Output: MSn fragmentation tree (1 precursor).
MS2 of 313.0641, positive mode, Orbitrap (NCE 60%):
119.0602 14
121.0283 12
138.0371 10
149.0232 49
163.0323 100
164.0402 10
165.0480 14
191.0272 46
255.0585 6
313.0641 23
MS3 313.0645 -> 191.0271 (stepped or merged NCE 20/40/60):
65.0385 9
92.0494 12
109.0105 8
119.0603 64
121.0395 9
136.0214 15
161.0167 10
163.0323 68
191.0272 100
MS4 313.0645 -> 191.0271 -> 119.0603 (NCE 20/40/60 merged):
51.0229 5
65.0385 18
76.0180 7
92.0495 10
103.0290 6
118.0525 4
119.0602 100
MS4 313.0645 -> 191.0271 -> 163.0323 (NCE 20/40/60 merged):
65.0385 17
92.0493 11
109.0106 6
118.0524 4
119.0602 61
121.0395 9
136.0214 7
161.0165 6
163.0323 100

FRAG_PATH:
C16H13N2O3S+ -(C7H6O2)-> C9H7N2OS+ -(CO)-> C8H7N2S+
How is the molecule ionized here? [M+H]+
State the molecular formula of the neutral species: C16H12N2O3S
Please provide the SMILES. Cc1ccc2c(N)c(C(=O)c3ccc4c(c3)OCO4)sc2n1
Compound: (3-amino-6-methylthieno[2,3-b]pyridin-2-yl)(1,3-benzodioxol-5-yl)methanone
